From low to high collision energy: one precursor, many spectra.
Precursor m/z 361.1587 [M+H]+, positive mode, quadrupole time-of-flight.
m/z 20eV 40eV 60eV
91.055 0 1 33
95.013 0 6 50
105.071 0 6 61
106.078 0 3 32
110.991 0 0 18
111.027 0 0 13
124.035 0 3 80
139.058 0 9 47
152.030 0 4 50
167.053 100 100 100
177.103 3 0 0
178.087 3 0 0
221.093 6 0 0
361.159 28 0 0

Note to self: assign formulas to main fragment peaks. 167.053 C9H11OS+, 152.030 C8H8OS+, 139.058 C8H11S+, 124.035 C7H8S+, 110.991 C5H3OS+, 95.013 C5H3O2+
What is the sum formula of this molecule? C19H24N2O3S
Compound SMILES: CC(C)(C)c1ccc(C(=O)NC2CCN(C(=O)c3ccoc3)CC2)s1
